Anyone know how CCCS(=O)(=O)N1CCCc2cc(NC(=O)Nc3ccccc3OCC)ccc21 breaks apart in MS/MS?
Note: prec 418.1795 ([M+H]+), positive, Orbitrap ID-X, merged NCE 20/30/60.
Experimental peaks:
high: 110.060 138.091
mid: 92.049 109.052 147.091 418.180
low: 121.064
